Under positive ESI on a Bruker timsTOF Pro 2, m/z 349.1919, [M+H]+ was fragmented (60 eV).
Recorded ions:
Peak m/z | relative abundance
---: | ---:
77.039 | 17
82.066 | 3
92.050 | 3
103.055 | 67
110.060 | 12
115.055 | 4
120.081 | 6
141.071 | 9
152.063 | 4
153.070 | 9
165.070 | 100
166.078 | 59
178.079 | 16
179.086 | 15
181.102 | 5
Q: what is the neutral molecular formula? C22H24N2O2. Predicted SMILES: Cc1noc(C)c1CCC(=O)NCC(c1ccccc1)c1ccccc1.
